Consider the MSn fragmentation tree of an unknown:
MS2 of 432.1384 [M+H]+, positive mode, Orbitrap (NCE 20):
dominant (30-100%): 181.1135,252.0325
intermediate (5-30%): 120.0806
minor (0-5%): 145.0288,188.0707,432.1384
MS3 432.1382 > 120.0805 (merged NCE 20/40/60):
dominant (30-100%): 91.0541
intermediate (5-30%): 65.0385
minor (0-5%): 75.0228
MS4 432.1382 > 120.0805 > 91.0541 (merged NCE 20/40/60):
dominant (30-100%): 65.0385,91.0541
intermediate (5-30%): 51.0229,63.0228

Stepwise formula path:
C21H23FN3O4S+ -(C13H13FN2O4S)-> C8H10N+ -(CH3N)-> C7H7+
formula: C21H22FN3O4S
smiles: c1cccc(F)c1N1CCN(S(=O)(=O)CCNC(=O)c2cc3ccccc3o2)CC1
